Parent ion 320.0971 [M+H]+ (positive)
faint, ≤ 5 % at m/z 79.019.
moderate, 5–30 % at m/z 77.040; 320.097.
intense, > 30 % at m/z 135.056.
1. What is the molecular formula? C16H15ClFN3O
2. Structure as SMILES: O=C(c1cc2n(n1)CCC2)N1CCc2c(Cl)cc(F)cc2C1
3. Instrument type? Bruker timsTOF Pro 2
4. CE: 20/40/60 eV combined
